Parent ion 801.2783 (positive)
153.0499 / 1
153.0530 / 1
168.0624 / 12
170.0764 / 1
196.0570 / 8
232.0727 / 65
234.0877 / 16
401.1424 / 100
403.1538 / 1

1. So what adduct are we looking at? [2M+H]+
2. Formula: C20H18F2N4O3
3. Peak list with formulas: 401.1424 C20H19F2N4O3+, 234.0877 C11H12N3O3+, 196.0570 C10H8F2NO+
4. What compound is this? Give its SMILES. Cc1c(C(=O)N2CCc3c(F)ccc(F)c3C2)cnc2c1c(=O)n(C)c(=O)n2C
5. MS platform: Bruker timsTOF Pro 2
6. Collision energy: 60 eV
7. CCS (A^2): 267.2
